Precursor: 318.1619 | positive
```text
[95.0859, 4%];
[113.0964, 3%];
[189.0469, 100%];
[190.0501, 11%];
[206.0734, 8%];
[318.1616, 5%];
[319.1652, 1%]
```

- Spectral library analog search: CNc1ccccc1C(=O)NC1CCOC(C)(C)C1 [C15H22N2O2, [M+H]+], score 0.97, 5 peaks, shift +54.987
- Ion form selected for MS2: [M+H]+
- What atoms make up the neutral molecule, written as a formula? C17H20FN3O2
- The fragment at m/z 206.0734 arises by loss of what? C7H12O
- Tentative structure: c1(-n2cccn2)cccc(F)c1C(=O)NC1CCOC(C)(C)C1
- Instrument: Bruker timsTOF Pro 2
- Energy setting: 20 eV
- Collision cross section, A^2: 174.4
